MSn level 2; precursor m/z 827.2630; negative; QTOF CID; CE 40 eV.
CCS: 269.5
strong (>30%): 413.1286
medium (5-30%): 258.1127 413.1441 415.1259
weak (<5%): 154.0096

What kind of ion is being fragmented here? [2M-H]-
From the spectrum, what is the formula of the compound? C22H23ClN2O4
Determine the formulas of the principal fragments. 258.1127 C15H16NO3-
Please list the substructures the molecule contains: carboxylic acid, amide, benzene ring, piperidine, aryl chloride
Translate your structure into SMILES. O=C(NC(CC(=O)N1CCCC(C(=O)O)C1)c1ccccc1)c1ccccc1Cl
Name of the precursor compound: 1-{3-[(2-chlorophenyl)formamido]-3-phenylpropanoyl}piperidine-3-carboxylic acid
